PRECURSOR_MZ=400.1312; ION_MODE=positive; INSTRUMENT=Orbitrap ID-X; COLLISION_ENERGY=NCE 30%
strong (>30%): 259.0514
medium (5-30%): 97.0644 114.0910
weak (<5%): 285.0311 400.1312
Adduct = [M+H]+
Neutral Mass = 399.1228
Fragments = 259.0514 C11H10F3N2S+; 114.0910 C6H12NO+; 97.0644 C6H9O+
Formula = C18H20F3N3O2S
Smiles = NC(C(=O)Nc1ncc(Cc2ccc(C(F)(F)F)cc2)s1)C1CCOCC1
